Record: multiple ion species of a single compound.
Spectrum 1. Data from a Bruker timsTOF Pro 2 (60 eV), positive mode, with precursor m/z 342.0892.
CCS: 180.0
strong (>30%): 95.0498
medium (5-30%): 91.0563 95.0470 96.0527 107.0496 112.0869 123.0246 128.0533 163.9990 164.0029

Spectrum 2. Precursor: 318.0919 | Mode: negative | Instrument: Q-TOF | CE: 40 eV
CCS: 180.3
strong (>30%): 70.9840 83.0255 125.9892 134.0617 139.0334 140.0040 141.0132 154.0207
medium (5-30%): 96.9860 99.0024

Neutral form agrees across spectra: 319.1000 from 342.0892 as [M+Na]+, 319.0992 from 318.0919 as [M-H]-.
Top-ranked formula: C15H17N3O3S. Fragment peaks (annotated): from the [M+Na]+ precursor, 164.0029 C7H4N2OS+, 107.0496 C7H7O+, 95.0498 C6H7O+. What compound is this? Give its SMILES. CC(=O)Nc1nc(C(=O)N(Cc2ccc(C)o2)C2CC2)cs1.
